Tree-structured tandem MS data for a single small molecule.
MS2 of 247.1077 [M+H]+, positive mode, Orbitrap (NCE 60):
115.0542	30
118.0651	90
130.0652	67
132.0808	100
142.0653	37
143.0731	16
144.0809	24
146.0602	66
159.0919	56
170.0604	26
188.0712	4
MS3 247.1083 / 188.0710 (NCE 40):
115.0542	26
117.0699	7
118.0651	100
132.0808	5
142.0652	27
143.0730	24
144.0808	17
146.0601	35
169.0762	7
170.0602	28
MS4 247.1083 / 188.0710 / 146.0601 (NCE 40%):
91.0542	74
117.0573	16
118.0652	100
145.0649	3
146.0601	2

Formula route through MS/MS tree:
C13H15N2O3+, minus C2H5NO gives C11H10NO2+, minus C2H2O gives C9H8NO+
{"formula": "C13H14N2O3", "class": "Carboxylic acids and derivatives / Amino acids, peptides, and analogues", "smiles": "CC(=O)NC(Cc1c[nH]c2ccccc12)C(=O)O", "name": "N-Acetyl-L-tryptophan"}
